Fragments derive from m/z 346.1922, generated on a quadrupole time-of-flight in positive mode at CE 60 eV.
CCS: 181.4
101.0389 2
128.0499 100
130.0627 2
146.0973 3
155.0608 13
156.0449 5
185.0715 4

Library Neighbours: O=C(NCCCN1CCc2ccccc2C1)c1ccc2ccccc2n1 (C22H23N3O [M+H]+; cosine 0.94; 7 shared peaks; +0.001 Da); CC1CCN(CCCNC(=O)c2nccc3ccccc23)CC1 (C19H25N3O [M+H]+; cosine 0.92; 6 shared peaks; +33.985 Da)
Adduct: [M+H]+
Neutral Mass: 345.1841
Candidate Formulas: C22H23N3O (+2.3 ppm), C14H24F5N3O (+2.8 ppm), C12H29FN3O5P (+5.9 ppm), C18H29ClFNO2 (-6.3 ppm); 37 CHNOPSFCl formulas within 10 ppm
Formula: C22H23N3O
Smiles: c1cc2ccccc2c(C(=O)NCCCN2CCc3ccccc3C2)n1
